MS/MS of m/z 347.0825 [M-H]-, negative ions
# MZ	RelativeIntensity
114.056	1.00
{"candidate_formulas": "C15H16N4O4S (+1.6 ppm), C22H17ClO2 (-5.5 ppm), C15H13FN4O5 (+8.0 ppm); 108 CHNOPSFCl formulas within 10 ppm", "formula": "C15H16N4O4S", "rdbe": "10", "name": "1-{[5-(2-methoxyphenyl)-1,3,4-thiadiazol-2-yl]carbamoyl}pyrrolidine-3-carboxylic acid", "smiles": "COc1ccccc1-c1nnc(NC(=O)N2CCC(C(=O)O)C2)s1", "instrument": "Bruker timsTOF Pro 2", "collision_energy": "40 eV", "ccs": "184.1"}
